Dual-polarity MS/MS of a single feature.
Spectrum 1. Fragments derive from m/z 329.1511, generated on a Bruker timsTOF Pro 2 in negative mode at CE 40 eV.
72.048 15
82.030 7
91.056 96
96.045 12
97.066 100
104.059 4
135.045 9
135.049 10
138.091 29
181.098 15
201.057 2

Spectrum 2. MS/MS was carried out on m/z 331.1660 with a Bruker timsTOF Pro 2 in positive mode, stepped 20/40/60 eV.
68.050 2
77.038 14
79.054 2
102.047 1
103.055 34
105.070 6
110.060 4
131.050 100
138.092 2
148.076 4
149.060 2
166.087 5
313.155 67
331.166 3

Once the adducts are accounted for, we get 330.1584 from 329.1511 as [M-H]-; 330.1587 from 331.1660 as [M+H]+.
Which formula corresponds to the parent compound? C18H22N2O4
Fragment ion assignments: from the [M+H]+ precursor, 313.155 C18H21N2O3+, 131.050 C9H7O+, 105.070 C8H9+, 103.055 C8H7+, 77.038 C6H5+
What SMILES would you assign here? Cc1noc(C)c1CC(C)C(=O)NCCc1ccc(C(=O)O)cc1
